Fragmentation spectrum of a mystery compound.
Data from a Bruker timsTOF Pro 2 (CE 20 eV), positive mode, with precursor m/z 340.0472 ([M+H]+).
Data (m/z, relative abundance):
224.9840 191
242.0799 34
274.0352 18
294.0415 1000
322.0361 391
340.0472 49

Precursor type [M+H]+; M(neutral) = 340.0472 - 1.0073 = 339.0399 Da.
102 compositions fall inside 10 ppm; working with C12H12F3NO5S (+3.2 ppm; RDBE 6).
Interpreting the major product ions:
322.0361 C12H11F3NO4S+, loss of water (H2O)
294.0415 C11H11F3NO3S+, loss of formic acid (or H2O + CO) (CH2O2)
224.9840 C7H4F3O3S+, loss of C5H9NO2
Identification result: 1-[2-(trifluoromethoxy)benzenesulfonyl]pyrrolidine-3-carboxylic acid (C12H12F3NO5S) with SMILES O=C(O)C1CCN(S(=O)(=O)c2ccccc2OC(F)(F)F)C1.
